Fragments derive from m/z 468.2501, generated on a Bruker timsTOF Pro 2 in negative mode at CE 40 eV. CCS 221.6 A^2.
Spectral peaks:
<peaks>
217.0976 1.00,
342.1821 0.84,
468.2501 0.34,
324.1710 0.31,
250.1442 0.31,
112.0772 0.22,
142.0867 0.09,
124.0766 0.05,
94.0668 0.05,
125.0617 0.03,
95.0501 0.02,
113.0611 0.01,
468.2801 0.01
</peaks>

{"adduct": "[M+CH3COO]-", "neutral_mass": "409.2365", "precursor_ion": "C26H34N3O5-", "fragments": "324.1710 C19H22N3O2-; 217.0976 C12H13N2O2-; 142.0867 C7H12NO2-; 124.0766 C7H10NO-; 112.0772 C6H10NO-", "formula": "C24H31N3O3", "rdbe": "11", "groups": "amide, methoxy, urea, benzene ring, piperidine", "smiles": "CCCNC(=O)C1CCN(C(=O)NC(c2ccccc2)c2ccccc2OC)CC1"}
